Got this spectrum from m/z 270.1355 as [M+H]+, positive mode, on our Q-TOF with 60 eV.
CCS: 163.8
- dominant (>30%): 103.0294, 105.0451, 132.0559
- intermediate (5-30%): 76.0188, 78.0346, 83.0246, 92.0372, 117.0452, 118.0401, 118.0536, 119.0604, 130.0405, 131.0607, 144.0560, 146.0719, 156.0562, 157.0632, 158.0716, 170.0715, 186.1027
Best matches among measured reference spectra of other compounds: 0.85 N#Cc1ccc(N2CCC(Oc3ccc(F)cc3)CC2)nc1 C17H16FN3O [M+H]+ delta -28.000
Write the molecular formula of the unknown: C14H15N5O
SMILES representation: Cc1noc(C2CCCN(c3ccc(C#N)nc3)C2)n1
